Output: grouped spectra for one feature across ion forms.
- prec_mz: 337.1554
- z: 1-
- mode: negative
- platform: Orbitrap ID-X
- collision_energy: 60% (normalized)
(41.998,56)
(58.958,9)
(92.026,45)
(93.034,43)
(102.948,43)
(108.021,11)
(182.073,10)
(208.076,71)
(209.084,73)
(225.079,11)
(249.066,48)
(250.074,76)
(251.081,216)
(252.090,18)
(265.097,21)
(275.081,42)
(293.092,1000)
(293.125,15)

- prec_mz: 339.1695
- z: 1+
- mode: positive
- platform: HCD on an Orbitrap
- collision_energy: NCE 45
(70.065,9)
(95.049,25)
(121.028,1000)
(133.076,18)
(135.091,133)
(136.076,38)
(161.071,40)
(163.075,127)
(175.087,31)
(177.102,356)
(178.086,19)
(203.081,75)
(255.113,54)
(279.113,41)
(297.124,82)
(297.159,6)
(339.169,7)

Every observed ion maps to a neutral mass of 338.1627 from 337.1554 as [M-H]-, 338.1622 from 339.1695 as [M+H]+.
- Which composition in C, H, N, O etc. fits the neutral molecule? C20H22N2O3
- Identify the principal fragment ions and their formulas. from the [M+H]+ precursor, 297.124 C17H17N2O3+; 177.102 C10H13N2O+; 163.075 C10H11O2+; 135.091 C8H11N2+; 121.028 C7H5O2+
- Proper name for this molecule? N-(1-acetyl-2,3-dihydro-1H-indol-6-yl)-4-(propan-2-yloxy)benzamide
- SMILES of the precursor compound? CC(=O)N1CCc2ccc(NC(=O)c3ccc(OC(C)C)cc3)cc21
